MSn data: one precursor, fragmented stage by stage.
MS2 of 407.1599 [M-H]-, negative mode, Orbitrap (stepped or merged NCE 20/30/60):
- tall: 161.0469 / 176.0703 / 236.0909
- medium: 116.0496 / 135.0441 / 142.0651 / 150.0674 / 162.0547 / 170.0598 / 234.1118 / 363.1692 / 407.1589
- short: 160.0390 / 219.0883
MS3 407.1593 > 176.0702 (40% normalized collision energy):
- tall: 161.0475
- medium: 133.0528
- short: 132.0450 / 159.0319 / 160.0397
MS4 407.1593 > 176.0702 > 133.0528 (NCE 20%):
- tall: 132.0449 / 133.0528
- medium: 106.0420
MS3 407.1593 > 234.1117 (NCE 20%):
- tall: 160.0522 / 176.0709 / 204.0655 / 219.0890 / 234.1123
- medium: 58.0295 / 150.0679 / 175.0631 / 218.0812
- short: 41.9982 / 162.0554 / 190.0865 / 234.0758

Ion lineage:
C23H23N2O5- -(C10H7NO2)-> C13H16NO3-
Molecular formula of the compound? C23H24N2O5. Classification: Tryptamines and derivatives. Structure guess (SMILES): c12ccccc1c(CCC(=O)N1Cc3cc(OC)c(OC)cc3CC1C(=O)O)c[nH]2.
